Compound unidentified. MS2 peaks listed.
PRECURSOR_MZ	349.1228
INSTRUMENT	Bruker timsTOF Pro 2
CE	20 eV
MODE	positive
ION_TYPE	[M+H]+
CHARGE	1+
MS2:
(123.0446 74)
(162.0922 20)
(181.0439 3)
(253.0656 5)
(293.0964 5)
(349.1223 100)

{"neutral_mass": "348.1144", "fragments": "293.0964 C14H17N2O3S+, 253.0656 C11H13N2O3S+, 162.0922 C10H12NO+, 123.0446 C7H7O2+", "formula": "C17H20N2O4S", "rdbe": "9", "groups": "ester; amide; furan; thiazole", "smiles": "CCOC(=O)c1sc(N(C(=O)c2ccc(CC)o2)C2CC2)nc1C"}
